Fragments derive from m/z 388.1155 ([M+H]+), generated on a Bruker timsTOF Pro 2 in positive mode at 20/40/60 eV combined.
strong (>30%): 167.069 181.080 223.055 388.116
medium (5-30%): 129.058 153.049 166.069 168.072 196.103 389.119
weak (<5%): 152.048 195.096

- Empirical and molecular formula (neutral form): C19H21N3O2S2
- Main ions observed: 196.103 C10H16N2S+, 195.096 C10H15N2S+, 181.080 C9H13N2S+, 168.072 C8H12N2S+, 166.069 C9H12NS+, 153.049 C7H9N2S+, 129.058 C9H7N+
- Which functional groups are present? sulfonamide; benzene ring; pyridine; thiazole
- Report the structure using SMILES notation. CCc1nc2c(s1)C(N(C)S(=O)(=O)c1cccc3cnccc13)CCC2
